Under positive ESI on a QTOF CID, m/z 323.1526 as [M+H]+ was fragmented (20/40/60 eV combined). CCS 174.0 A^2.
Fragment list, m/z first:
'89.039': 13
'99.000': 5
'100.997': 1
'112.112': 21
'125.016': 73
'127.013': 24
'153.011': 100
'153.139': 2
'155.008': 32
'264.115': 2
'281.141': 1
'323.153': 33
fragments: 153.011 C8H6ClO+; 125.016 C7H6Cl+; 112.112 C7H14N+; 89.039 C7H5+
formula: C17H23ClN2O2
name: N-{1-[1-(3-chloro-2-methylbenzoyl)piperidin-4-yl]ethyl}acetamide
smiles: CC(=O)NC(C)C1CCN(C(=O)c2cccc(Cl)c2C)CC1
